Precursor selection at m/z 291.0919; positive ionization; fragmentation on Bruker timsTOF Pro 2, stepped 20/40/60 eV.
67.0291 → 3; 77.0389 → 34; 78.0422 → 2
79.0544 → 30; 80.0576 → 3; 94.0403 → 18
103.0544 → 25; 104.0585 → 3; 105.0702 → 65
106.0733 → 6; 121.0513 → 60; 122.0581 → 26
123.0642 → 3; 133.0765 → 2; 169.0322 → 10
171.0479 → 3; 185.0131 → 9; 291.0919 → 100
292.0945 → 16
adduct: [M+H]+
candidate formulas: C10H21ClFO4P (-1.3 ppm), C13H14N4O2S (+3.0 ppm), C6H14F3N6O2P (-7.5 ppm), C10H20F2O3S2 (+8.4 ppm), C16H16FO2P (-8.9 ppm); 47 CHNOPSFCl formulas within 10 ppm
formula: C13H14N4O2S
smiles: CCc1cccc(S(=O)(=O)Nc2c(C#N)cnn2C)c1
